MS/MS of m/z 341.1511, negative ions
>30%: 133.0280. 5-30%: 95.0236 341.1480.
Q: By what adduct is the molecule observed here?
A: [M-H]-
Q: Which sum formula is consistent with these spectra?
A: C19H22N2O4
Q: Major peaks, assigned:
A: 133.0280 C8H5O2-
Q: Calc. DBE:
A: 10
Q: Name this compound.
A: 1-[4-(2,5-dimethylfuran-3-carbonyl)piperazin-1-yl]-2-(2-hydroxyphenyl)ethan-1-one
Q: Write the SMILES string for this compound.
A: c1cccc(O)c1CC(=O)N1CCN(C(=O)c2cc(C)oc2C)CC1
Q: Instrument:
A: Bruker timsTOF Pro 2
Q: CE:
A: stepped 20/40/60 eV
Q: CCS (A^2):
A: 201.9
